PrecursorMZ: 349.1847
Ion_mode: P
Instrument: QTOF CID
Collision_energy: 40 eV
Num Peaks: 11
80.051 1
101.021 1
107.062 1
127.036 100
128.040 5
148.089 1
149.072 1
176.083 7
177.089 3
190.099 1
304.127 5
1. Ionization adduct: [M+H]+
2. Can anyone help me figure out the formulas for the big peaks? 304.127 C16H16F2N3O+; 176.083 C9H10N3O+; 127.036 C7H5F2+
3. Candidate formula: C18H22F2N4O
4. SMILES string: CNc1cc(C(=O)N(CCN(C)C)Cc2ccc(F)c(F)c2)ccn1
